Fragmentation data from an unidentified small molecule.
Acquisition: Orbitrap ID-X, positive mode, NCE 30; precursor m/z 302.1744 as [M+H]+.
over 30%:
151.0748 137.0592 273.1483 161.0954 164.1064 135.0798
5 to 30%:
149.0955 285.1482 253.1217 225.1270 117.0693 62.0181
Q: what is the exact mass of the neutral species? 301.1678
Losses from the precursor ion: H3N (ammonia) to 285.1482
Elemental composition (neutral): C18H23NO3
Rings/DBs: 8
Present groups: phenol; methoxy; secondary amine; benzene ring
Suggested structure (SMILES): COC1=CCC2=C(CCNC2Cc2ccc(O)c(OC)c2)C1
